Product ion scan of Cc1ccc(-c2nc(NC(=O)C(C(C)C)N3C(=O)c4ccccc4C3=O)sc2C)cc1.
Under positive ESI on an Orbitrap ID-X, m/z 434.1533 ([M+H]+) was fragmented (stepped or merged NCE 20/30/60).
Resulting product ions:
- high: 202.086 [C12H12NO2+]	148.039 [C8H6NO2+]	160.039 [C9H6NO2+]	205.079 [C11H13N2S+]	434.154 [C24H24N3O3S+]
- mid: 130.028	55.054 [C4H7+]
- low: 163.057	388.148 [C23H22N3OS+]
